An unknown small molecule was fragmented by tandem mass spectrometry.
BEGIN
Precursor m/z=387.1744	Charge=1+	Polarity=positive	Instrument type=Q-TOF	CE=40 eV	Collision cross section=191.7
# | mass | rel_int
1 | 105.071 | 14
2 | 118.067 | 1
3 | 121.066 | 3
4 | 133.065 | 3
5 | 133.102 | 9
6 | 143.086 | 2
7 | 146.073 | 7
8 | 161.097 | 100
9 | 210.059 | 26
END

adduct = [M+H]+
neutral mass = 386.1664
precursor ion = C21H27N2O3S+
fragments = 210.059 C10H12NO2S+; 161.097 C11H13O+; 146.073 C10H10O+; 133.102 C10H13+; 105.071 C8H9+
formula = C21H26N2O3S
rdbe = 10
groups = secondary amine; aniline nitrogen; sulfonamide; benzene ring
smiles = Cc1ccc2c(c1)OCCCC2NCc1cccc(N2CCCS2(=O)=O)c1
